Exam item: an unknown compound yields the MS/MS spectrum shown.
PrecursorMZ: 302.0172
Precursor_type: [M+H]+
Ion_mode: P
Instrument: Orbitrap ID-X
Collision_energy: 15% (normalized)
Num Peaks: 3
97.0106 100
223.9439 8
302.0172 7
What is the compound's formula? C13H13Cl2NOS
SMILES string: COc1c(Cl)cc(Cl)cc1CNCc1cccs1
